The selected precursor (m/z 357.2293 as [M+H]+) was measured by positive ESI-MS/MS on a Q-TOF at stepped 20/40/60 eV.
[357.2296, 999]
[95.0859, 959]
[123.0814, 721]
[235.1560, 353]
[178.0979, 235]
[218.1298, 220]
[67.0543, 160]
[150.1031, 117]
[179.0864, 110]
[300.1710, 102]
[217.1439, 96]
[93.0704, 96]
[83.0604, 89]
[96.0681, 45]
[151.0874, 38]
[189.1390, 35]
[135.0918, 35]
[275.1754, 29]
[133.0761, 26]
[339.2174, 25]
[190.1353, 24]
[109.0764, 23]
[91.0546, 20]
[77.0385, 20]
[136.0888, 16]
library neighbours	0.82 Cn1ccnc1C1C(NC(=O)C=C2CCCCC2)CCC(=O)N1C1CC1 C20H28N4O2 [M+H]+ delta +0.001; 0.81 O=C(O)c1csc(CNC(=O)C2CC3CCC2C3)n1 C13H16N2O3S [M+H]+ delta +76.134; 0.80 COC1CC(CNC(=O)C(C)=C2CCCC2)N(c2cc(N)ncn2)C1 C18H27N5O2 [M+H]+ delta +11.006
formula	C20H28N4O2
fragments	300.1710 C17H22N3O2+; 235.1560 C12H19N4O+; 218.1298 C12H16N3O+; 178.0979 C9H12N3O+; 150.1031 C8H12N3+; 123.0814 C8H11O+; 95.0859 C7H11+; 67.0543 C5H7+
smiles	CC(C(=O)NC1CCC(=O)N(C2CC2)C1c1nccn1C)=C1CCCC1
